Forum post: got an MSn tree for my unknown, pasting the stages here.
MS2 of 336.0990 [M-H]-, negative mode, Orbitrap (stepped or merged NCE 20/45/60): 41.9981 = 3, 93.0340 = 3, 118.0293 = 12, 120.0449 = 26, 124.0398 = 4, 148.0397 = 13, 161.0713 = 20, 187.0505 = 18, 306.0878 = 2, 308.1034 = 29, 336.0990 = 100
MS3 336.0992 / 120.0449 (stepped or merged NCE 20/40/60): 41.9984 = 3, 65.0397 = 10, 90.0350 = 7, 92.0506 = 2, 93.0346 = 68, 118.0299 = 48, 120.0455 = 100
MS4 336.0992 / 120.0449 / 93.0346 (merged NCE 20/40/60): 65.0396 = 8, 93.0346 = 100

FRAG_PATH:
C18H14N3O4-, minus C11H8N2O3 gives C7H6NO-, minus CHN gives C6H5O-
formula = C18H15N3O4
smiles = C1(=O)CCc2cc(NC(=O)c3ccc4c(c3)OCC(=O)N4)ccc2N1
